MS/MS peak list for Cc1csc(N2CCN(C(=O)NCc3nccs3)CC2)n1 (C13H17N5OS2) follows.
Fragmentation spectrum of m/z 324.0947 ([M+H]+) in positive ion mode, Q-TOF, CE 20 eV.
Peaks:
324.095 344 [C13H18N5OS2+], 210.071 93 [C9H12N3OS+], 184.091 999 [C8H14N3S+], 141.013 524 [C5H5N2OS+], 98.007 97 [C4H4NS+]
